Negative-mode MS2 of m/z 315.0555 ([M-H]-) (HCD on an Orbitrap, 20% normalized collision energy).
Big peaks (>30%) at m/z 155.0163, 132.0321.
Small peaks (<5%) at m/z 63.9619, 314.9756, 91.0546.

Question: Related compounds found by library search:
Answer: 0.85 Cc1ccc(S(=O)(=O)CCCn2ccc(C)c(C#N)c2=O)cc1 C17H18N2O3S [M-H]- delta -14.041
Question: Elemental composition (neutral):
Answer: C14H12N4O3S
Question: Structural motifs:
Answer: sulfonamide, benzene ring
Question: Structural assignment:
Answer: Cc1ccc(S(=O)(=O)Nn2nnc3ccccc3c2=O)cc1
Question: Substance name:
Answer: 4-methyl-N-(4-oxo-1,2,3-benzotriazin-3(4H)-yl)benzenesulfonamide
